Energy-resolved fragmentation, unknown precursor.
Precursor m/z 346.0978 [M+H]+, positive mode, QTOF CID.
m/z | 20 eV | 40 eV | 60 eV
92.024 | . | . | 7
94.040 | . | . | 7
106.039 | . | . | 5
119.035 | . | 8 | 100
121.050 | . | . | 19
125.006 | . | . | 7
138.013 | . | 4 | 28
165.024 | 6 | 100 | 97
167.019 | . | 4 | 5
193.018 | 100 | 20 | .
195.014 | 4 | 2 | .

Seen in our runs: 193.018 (C7H5N4OS+) tops the low-energy scan, 119.035 (C5H3N4+) tops the high-energy scan.
Q: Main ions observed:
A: 193.018 C7H5N4OS+; 165.024 C6H5N4S+; 121.050 C5H5N4+; 119.035 C5H3N4+
Q: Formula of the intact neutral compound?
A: C15H15N5O3S
Q: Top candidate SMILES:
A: COc1ccc(NC(=O)CSc2ncnc3[nH]cnc23)cc1OC
